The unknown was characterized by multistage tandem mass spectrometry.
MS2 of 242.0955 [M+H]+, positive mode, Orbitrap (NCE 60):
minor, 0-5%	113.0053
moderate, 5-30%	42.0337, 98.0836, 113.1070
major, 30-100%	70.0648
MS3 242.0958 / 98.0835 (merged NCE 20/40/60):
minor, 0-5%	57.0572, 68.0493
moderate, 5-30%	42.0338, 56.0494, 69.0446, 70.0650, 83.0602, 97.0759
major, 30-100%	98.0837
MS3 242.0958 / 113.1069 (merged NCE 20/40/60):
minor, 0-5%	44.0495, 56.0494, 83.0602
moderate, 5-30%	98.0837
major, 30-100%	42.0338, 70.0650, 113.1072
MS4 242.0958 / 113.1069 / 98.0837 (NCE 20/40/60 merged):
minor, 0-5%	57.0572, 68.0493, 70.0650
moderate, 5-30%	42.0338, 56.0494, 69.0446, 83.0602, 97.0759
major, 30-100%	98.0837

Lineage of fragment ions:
C10H16N3O2S+, minus C5H6NO2S gives C5H10N2+
C10H16N3O2S+, minus C4H3NO2S gives C6H13N2+, minus CH3 gives C5H10N2+
Formula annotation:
C10H15N3O2S
Annotation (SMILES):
C1CN(Cc2nc(C(=O)O)cs2)CCN1C
